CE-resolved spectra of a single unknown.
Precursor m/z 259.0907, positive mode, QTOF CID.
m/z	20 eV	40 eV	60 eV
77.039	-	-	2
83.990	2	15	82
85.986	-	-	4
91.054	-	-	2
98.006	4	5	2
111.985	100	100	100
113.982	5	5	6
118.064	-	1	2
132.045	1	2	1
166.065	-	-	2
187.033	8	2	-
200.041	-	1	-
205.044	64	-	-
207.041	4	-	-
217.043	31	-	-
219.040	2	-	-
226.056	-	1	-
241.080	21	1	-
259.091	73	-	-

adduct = [M+H]+
fragments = 241.080 C14H13N2S+, 217.043 C11H9N2OS+, 205.044 C10H9N2OS+, 111.985 C4H2NOS+, 83.990 C3H2NS+
formula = C14H14N2OS
smiles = C=CCCc1ccccc1NC(=O)c1cscn1
